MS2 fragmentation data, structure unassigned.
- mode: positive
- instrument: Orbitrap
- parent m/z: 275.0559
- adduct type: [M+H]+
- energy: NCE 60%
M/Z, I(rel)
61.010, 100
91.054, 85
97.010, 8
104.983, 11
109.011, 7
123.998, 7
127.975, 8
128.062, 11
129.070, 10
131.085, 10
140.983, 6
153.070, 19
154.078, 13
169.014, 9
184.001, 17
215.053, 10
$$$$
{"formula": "C15H14OS2", "smiles": "O=C1C(=Cc2ccccc2)CCC1=C1SCCS1"}
